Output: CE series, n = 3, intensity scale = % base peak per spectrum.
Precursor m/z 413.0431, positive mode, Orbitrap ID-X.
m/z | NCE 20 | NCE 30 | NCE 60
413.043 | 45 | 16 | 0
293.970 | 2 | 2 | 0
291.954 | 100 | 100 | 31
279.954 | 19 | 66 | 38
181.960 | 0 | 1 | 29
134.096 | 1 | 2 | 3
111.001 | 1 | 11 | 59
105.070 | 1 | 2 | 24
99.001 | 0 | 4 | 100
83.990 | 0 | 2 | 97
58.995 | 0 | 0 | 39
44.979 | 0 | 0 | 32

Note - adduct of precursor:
[M+H]+
Interpreted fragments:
291.954 C11H7BrN3S+; 279.954 C10H7BrN3S+; 105.070 C8H9+
Elemental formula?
C19H17BrN4S
Please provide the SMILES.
c1(CNCCc2ccccc2)cn2c(-c3ccc(Br)cc3)nnc2s1
